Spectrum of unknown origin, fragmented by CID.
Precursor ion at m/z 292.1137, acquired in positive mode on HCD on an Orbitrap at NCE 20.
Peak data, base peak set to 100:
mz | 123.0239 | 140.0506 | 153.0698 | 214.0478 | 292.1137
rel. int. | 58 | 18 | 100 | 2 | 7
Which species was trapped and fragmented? [M+H-H2O]+. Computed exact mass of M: 309.1165. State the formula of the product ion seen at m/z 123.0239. C7H4FO+. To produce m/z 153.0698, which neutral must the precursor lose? C7H6FNO. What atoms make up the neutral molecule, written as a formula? C19H16FNO2. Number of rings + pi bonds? 12. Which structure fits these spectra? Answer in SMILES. O=C(NCC(O)c1cccc2ccccc12)c1cccc(F)c1.
